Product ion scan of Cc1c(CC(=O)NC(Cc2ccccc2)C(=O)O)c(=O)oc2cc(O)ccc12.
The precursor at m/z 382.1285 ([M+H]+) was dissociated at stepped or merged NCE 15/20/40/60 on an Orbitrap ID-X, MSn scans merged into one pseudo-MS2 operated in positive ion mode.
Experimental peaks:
strong (>30%): 189.0545 217.0493
medium (5-30%): 105.0698 161.0596 115.0542 79.0541 133.0648
weak (<5%): 103.0542 91.0542 77.0385 95.0491 127.0542
